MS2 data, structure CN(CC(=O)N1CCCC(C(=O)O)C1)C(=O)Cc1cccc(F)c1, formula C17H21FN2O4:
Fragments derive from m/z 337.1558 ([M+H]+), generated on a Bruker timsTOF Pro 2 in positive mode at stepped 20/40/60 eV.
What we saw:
- > 30 %: 208.0778, 109.0460, 130.0870
- 5–30 %: 180.0838, 192.0475, 112.0755, 129.0671
- ≤ 5 %: 162.0735, 83.0292, 201.1262, 229.0659, 84.0832, 146.0827, 89.0389, 180.0790
CCS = 242.5
